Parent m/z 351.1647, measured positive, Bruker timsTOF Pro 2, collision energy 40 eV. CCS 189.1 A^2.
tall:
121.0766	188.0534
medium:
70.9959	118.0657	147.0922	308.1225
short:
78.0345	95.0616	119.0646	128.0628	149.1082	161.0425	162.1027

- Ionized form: [M+H]+
- Molecular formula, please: C20H22N4S
- Candidate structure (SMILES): Cc1ccc(-c2nc(CN3CCN(c4ccccn4)CC3)cs2)cc1
